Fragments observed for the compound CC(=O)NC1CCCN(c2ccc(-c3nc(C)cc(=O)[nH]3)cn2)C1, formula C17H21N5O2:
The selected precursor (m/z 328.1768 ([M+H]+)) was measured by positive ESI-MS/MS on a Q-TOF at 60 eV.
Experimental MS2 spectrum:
158.0718 = 100% [C9H8N3+]
186.0665 = 94% [C10H8N3O+]
241.1084 = 60% [C13H13N4O+]
215.0930 = 42% [C11H11N4O+]
84.0445 = 35% [C4H6NO+]
84.0807 = 32% [C5H10N+]
186.1033 = 28% [C11H12N3+]
269.1395 = 27% [C15H17N4O+]
CCS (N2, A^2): 179.6
